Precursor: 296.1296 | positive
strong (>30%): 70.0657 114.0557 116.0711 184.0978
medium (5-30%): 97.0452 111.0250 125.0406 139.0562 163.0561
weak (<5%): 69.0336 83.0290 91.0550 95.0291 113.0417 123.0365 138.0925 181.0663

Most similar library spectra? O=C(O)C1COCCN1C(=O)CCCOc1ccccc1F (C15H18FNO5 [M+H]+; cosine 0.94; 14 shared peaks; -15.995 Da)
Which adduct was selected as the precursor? [M+H]+
Which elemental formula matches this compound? C15H18FNO4
What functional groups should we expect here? carboxylic acid, amide, benzene ring, pyrrolidine, aryl fluoride
Proposed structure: O=C(O)C1CCCN1C(=O)CCCOc1ccccc1F
Which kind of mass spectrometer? Bruker timsTOF Pro 2
Energy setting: 40 eV
Collision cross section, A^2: 165.8
